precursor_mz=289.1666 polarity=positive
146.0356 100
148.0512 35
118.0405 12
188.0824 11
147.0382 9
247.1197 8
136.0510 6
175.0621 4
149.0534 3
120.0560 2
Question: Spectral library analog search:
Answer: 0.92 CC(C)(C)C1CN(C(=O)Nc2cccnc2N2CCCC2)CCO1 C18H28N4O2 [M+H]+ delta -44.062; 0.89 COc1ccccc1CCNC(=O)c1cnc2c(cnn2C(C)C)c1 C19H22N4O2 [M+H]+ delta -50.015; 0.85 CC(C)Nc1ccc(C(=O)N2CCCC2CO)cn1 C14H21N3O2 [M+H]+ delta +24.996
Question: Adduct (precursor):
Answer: [M+H]+
Question: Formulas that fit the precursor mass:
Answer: C15H20N4O2 (+2.4 ppm), C15H28OS2 (+4.0 ppm), C12H24ClF3N2 (+4.6 ppm); 15 CHNOPSFCl formulas within 10 ppm
Question: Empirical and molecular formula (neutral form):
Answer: C15H20N4O2
Question: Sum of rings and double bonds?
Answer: 8
Question: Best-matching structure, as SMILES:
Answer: CC(C)n1ncc2cc(C(=O)NCC3CCOC3)cnc21
Question: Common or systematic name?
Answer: N-[(oxolan-3-yl)methyl]-1-(propan-2-yl)-1H-pyrazolo[3,4-b]pyridine-5-carboxamide
Question: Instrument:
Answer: Bruker timsTOF Pro 2
Question: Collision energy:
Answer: 40 eV
Question: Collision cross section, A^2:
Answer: 173.9
